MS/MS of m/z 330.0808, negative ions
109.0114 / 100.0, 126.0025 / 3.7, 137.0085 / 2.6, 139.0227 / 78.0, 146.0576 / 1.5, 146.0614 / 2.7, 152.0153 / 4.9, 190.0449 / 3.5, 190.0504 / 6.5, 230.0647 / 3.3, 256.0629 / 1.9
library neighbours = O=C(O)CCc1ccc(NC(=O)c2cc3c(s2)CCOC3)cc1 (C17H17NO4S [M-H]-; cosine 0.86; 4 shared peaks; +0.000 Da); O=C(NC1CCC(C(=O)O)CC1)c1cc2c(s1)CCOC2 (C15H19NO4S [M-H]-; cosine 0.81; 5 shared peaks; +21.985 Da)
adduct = [M-H]-
neutral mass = 331.0878
formula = C17H17NO4S
smiles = O=C(O)c1cccc(CCNC(=O)c2cc3c(s2)CCOC3)c1
instrument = Bruker timsTOF Pro 2
collision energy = 40 eV
ccs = 186.7
